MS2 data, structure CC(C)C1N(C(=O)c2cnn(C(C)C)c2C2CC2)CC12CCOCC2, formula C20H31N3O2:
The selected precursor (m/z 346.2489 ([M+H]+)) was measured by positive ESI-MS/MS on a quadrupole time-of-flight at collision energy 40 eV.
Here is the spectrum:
Mz <- c(80.050, 107.061, 135.056, 149.108, 164.083, 177.103, 206.129)
h <- c(11, 48, 100, 11, 5, 74, 3)
Collision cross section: 189.3
